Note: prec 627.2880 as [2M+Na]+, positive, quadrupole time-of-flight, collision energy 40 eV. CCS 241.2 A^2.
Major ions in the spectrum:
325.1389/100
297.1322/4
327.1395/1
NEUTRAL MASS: 302.1491
FORMULA: C14H18N6O2
GROUPS: amide; lactam; pyridine
SMILES: CC(CN1CCCC1=O)NC(=O)c1cnc2c(c1)nnn2C
NAME: 3-methyl-N-[1-(2-oxopyrrolidin-1-yl)propan-2-yl]-3H-[1,2,3]triazolo[4,5-b]pyridine-6-carboxamide
